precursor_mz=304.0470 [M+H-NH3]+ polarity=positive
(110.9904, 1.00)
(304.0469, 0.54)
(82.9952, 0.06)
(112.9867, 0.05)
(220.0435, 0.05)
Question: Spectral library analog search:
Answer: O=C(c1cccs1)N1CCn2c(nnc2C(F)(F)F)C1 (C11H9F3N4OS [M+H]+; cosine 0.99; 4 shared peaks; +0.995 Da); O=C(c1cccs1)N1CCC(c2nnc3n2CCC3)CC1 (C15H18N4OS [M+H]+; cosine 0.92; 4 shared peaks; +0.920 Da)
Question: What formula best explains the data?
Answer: C15H16N2O2S2
Question: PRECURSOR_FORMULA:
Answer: C15H14NO2S2+
Question: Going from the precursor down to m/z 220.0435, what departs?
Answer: C4H4S
Question: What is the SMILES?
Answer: CC1CCc2c(sc(NC(=O)c3cccs3)c2C(N)=O)C1
Question: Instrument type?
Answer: Bruker timsTOF Pro 2
Question: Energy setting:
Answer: 20/40/60 eV combined
Question: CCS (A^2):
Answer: 166.7
